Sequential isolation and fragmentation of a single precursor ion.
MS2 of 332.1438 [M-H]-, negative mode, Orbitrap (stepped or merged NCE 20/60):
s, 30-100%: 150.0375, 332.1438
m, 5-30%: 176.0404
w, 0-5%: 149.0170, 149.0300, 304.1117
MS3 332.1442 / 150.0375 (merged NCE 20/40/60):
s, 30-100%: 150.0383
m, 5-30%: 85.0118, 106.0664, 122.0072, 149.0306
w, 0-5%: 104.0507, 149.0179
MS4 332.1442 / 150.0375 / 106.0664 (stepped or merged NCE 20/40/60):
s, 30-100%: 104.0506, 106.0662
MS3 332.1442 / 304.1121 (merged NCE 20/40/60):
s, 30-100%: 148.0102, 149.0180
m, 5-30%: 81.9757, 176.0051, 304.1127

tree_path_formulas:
C17H22N3O2S-, minus C9H14N2O2 gives C8H8NS-, minus CS gives C7H8N-
C17H22N3O2S-, minus C2H4 gives C15H18N3O2S-
formula: C17H23N3O2S
smiles: CC1CN(CC(=O)Nc2sc3c(c2C#N)CCCC3)CC(C)O1
